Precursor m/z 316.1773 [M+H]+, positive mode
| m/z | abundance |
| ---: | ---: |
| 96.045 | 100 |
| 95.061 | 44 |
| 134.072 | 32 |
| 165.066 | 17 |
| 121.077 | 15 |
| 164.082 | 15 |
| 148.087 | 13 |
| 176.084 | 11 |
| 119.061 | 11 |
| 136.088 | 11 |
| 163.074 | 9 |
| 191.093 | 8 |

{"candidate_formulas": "C11H24F3N5S (-1.4 ppm), C16H21N5O2 (+1.6 ppm), C16H29NOS2 (+3.1 ppm), C9H26FN7S2 (+8.0 ppm); 24 CHNOPSFCl formulas within 10 ppm", "formula": "C16H21N5O2", "fragments": "176.084 C9H10N3O+, 165.066 C8H9N2O2+, 164.082 C8H10N3O+, 148.087 C8H10N3+, 134.072 C7H8N3+, 121.077 C7H9N2+, 96.045 C5H6NO+, 95.061 C5H7N2+", "smiles": "Cc1cc(CNC2CC(=O)N(C3CC3)C2c2ccnn2C)on1", "name": "(4R,5R)-1-cyclopropyl-4-{[(3-methyl-1,2-oxazol-5-yl)methyl]amino}-5-(1-methyl-1H-pyrazol-5-yl)pyrrolidin-2-one", "instrument": "Bruker timsTOF Pro 2", "collision_energy": "40 eV", "ccs": "171.6"}
